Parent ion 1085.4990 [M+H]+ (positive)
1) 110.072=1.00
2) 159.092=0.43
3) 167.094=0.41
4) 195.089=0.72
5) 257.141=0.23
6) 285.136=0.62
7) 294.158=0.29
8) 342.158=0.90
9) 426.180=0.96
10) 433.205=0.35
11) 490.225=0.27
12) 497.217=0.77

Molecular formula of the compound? C51H68N14O11S. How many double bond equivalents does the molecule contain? 25. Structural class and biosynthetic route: Amino acids and Peptides / Oligopeptides / Linear peptides. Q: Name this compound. litorin. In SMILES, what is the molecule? CSCCC(NC(=O)C(Cc1ccccc1)NC(=O)C(Cc1cnc[nH]1)NC(=O)CNC(=O)C(NC(=O)C(C)NC(=O)C(Cc1c[nH]c2ccccc12)NC(=O)C(CCC(N)=O)NC(=O)C1CCC(=O)N1)C(C)C)C(N)=O. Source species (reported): Litoria aurea. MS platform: Orbitrap ID-X. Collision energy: NCE 30%.
